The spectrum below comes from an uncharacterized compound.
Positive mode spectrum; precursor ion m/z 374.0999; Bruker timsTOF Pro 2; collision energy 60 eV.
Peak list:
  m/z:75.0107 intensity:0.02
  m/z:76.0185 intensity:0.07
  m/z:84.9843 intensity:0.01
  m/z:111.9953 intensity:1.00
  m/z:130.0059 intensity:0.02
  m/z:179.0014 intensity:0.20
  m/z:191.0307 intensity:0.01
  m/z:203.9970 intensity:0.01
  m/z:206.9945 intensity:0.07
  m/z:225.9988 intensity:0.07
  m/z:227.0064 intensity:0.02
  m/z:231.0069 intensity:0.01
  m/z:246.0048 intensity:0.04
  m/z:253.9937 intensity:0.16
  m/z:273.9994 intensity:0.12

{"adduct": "[M+H]+", "neutral_mass": "373.0917", "precursor_ion": "C15H16ClF3N5O+", "fragments": "273.9994 C10H4ClF3N3O+, 253.9937 C10H3ClF2N3O+, 111.9953 C5H3ClN+", "formula": "C15H15ClF3N5O", "rdbe": "9", "smiles": "NC1CCN(C(=O)c2cnn(-c3ncccc3Cl)c2C(F)(F)F)CC1"}
